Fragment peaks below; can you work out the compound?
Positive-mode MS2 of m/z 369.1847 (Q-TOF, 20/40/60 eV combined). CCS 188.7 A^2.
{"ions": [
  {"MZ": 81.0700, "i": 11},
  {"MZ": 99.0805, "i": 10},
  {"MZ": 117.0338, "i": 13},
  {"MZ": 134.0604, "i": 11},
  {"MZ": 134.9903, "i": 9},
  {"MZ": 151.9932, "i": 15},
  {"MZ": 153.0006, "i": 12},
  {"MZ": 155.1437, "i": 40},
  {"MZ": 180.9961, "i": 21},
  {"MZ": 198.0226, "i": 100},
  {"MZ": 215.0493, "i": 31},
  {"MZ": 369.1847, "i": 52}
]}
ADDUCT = [M+H]+
FORMULA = C18H28N2O4S
SMILES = CC(C)(C)C1OCCCC1CNC(=O)c1ccc(C)c(S(N)(=O)=O)c1
